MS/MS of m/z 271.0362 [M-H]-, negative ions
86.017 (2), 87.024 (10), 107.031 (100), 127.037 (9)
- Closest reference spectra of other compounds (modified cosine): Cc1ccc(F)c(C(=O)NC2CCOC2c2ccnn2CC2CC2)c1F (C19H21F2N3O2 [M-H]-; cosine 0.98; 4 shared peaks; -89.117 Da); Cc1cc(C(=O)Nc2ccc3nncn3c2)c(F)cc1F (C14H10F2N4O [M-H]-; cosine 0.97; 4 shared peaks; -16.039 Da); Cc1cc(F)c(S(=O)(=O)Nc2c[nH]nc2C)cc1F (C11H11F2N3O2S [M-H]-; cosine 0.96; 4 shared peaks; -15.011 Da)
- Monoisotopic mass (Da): 272.0431
- Formula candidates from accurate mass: C11H10F2N2O2S (+1.4 ppm), C8H8F4N2O4 (+5.4 ppm), C13H11ClF2O2 (+7.0 ppm), C13H8F4O2 (-9.4 ppm), C11H7F3N2O3 (+9.6 ppm); 38 CHNOPSFCl formulas within 10 ppm
- Formula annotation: C11H10F2N2O2S
- Substructures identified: nitrile, sulfonamide, benzene ring, aryl fluoride
- Candidate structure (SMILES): Cc1cc(S(=O)(=O)NC2(C#N)CC2)c(F)cc1F
- Which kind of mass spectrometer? Bruker timsTOF Pro 2
- Energy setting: 60 eV
- CCS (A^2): 153.1
